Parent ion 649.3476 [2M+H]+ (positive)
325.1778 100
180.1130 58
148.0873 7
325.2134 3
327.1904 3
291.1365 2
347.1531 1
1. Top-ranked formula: C17H20N6O
2. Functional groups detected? methoxy; tertiary amine; pyridine; pyrrolidine; imidazole; pyrazole
3. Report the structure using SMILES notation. COC1CC(c2nc(-c3cccnc3)c[nH]2)N(Cc2ccn[nH]2)C1
4. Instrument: Bruker timsTOF Pro 2
5. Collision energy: 40 eV
6. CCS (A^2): 267.2
